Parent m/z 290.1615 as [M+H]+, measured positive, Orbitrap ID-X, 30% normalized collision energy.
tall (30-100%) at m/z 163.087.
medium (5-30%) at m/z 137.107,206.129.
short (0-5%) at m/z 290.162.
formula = C14H19N5O2
groups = amide; pyrazole
smiles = Cc1noc(C(C)NC(=O)c2c3c(nn2C)CCCC3)n1
